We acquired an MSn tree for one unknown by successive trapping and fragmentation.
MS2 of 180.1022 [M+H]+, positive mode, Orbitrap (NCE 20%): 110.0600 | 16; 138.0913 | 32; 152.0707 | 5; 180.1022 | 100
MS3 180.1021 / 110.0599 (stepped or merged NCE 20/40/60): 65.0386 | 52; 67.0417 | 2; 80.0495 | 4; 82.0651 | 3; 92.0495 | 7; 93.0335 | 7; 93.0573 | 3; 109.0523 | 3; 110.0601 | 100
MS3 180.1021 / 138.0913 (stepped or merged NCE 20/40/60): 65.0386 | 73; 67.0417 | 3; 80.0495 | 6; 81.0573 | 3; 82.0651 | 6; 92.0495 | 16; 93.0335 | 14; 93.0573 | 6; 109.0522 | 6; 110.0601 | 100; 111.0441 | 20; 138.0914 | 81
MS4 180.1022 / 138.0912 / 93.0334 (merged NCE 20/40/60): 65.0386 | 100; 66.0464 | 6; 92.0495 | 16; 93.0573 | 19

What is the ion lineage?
C10H14NO2+, minus C4H6O gives C6H8NO+
C10H14NO2+, minus C2H2O gives C8H12NO+, minus C2H7N gives C6H5O+
FORMULA	C10H13NO2
CLASS	Benzene and substituted derivatives / Anilides
SMILES	CCOc1ccc(NC(C)=O)cc1
NAME	phenacetin
